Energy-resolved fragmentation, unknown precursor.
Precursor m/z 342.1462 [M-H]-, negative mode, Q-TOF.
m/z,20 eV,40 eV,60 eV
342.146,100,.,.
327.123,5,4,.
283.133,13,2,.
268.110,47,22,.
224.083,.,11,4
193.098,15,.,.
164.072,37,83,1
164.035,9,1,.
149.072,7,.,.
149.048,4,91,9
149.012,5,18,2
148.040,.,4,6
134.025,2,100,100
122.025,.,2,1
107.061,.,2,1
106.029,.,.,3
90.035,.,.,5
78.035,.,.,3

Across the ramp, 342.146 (C18H20N3O4-) is the base peak at the low end and 134.025 (C7H4NO2-) at the high end.
{"fragments": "268.110 C15H14N3O2-, 224.083 C13H10N3O-, 193.098 C10H13N2O2-, 164.072 C9H10NO2-, 149.048 C8H7NO2-, 134.025 C7H4NO2-", "formula": "C18H21N3O4", "smiles": "COc1ccc2c(c1)OCCN2C(=O)c1n[nH]c2c1CC(C)OC2C"}
